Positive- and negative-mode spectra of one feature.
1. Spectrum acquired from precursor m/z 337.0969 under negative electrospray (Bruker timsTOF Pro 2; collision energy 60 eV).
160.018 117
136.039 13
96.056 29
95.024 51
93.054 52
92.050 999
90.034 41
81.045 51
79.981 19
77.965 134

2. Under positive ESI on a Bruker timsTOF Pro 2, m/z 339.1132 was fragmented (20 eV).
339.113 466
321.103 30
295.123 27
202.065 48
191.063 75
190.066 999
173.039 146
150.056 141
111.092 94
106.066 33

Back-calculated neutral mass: 338.1042 from 337.0969 as [M-H]-; 338.1059 from 339.1132 as [M+H]+.
Q: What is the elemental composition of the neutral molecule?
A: C14H18N4O4S
Q: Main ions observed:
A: from the [M-H]- precursor, 160.018 C4H6N3O2S-; 92.050 C6H6N-; 90.034 C6H4N-; 81.045 C4H5N2-; 77.965 NO2S-
Q: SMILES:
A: CCn1cc(S(=O)(=O)NCCc2cccc(C(=O)O)n2)nc1C
